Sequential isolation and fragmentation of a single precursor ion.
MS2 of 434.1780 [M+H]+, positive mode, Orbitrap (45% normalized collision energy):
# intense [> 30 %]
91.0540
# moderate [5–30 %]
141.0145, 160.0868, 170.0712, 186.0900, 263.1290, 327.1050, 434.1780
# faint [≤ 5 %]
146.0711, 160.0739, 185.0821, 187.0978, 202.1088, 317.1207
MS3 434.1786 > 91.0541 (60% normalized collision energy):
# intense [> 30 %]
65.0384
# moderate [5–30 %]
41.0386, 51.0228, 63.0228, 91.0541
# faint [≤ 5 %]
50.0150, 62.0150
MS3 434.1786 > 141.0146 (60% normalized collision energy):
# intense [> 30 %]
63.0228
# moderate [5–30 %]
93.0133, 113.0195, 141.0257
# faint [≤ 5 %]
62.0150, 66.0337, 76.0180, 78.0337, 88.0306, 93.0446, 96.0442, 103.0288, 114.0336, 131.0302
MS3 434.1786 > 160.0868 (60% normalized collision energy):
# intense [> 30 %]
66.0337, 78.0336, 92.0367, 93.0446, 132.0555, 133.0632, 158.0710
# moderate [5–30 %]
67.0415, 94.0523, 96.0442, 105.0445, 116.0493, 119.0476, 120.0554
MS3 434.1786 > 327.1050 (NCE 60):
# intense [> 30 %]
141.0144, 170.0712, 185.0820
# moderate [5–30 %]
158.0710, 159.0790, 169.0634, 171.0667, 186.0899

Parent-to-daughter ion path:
C24H22F2N5O+ -(C17H15F2N5O)-> C7H7+
C24H22F2N5O+ -(C17H19N5)-> C7H3F2O+
C24H22F2N5O+ -(C15H12F2N2O)-> C9H10N3+
C24H22F2N5O+ -(C7H9N)-> C17H13F2N4O+
Q: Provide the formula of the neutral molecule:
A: C24H21F2N5O
Q: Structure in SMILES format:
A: O=C(c1cc(F)ccc1F)N1CCC2(C1)Nc1cccnc1N=C2NCc1ccccc1
